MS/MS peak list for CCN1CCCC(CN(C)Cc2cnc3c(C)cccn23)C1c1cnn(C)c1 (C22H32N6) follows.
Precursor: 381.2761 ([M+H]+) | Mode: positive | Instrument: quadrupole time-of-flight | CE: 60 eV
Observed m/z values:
strong (>30%): 145.0770 [C9H9N2+]
medium (5-30%): 133.0763 [C8H9N2+] 144.0695 [C9H8N2+]
weak (<5%): 92.0503 [C6H6N+]
